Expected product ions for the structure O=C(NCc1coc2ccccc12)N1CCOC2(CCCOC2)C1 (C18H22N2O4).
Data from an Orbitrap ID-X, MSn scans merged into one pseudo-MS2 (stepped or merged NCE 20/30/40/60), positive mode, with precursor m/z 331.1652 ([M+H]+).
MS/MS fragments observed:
x:131.0490 | rel:100; x:74.0599 | rel:87; x:158.1175 | rel:75; x:213.1234 | rel:57; x:97.0647 | rel:49; x:95.0491 | rel:46; x:202.1074 | rel:46; x:103.0542 | rel:39; x:56.0494 | rel:26; x:114.0913 | rel:22; x:70.0284 | rel:18; x:331.1649 | rel:16; x:77.0385 | rel:15; x:69.0697 | rel:12; x:79.0540 | rel:12; x:51.0229 | rel:11
